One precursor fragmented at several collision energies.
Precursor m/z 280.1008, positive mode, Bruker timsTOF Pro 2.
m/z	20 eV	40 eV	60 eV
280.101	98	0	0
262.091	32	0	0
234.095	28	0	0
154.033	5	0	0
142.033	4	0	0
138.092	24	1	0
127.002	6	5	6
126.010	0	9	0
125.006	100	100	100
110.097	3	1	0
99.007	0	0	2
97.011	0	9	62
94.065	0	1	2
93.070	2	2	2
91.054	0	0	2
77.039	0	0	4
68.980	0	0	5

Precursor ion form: [M+H]+. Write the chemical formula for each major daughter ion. 262.091 C14H16NO2S+, 234.095 C13H16NOS+, 138.092 C8H12NO+, 125.006 C6H5OS+, 97.011 C5H5S+. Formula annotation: C14H17NO3S. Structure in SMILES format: O=C(c1cscc1C)N1CC2CCC1C(C(=O)O)C2.
